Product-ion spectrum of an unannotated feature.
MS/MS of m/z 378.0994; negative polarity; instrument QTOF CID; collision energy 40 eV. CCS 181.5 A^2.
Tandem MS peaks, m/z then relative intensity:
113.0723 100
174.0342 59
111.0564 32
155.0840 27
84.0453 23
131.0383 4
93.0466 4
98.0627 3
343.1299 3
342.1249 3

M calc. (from [M+Cl]-): 378.0994 - 34.9694 = 343.1300 Da
Elemental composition C13H21N5O4S (-4.2 ppm, RDBE 6), picked from 60 formulas within 10 ppm.
Fragment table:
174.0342 C5H8N3O2S-, loss of C8H13ClN2O2
155.0840 C7H11N2O2-, loss of C6H10ClN3O2S
113.0723 C5H9N2O-, loss of C8H12ClN3O3S
111.0564 C5H7N2O-, loss of C8H14ClN3O3S
98.0627 C5H8NO-, loss of C8H13ClN4O3S
93.0466 C5H5N2-, loss of C8H16ClN3O4S
84.0453 C4H6NO-, loss of C9H15ClN4O3S
Give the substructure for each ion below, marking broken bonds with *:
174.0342 *NS(=O)(=O)c1cn(C)c(C)n1
155.0840 *CC(=O)NC1CN(C(C)=O)C1
113.0723 *NC1CN(C(C)=O)C1
111.0564 *NC1CN(C(C)=O)C1
Everything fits C1(NC(=O)CCNS(=O)(=O)c2cn(C)c(C)n2)CN(C(C)=O)C1, a C13H21N5O4S molecule.
